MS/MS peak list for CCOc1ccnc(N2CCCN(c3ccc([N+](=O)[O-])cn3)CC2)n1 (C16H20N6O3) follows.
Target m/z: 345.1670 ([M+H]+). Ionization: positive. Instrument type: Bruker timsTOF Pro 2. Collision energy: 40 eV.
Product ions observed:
124.051 : 49 <C5H6N3O+>, 133.076 : 8 <C8H9N2+>, 134.084 : 37 <C8H10N2+>, 138.067 : 12 <C6H8N3O+>, 150.067 : 14 <C7H8N3O+>, 152.046 : 26 <C6H6N3O2+>,
152.082 : 100 <C7H10N3O+>, 166.062 : 9 <C7H8N3O2+>, 178.062 : 7 <C8H8N3O2+>, 180.077 : 67 <C8H10N3O2+>, 180.114 : 22 <C9H14N3O+>, 317.137 : 8 <C14H17N6O3+>
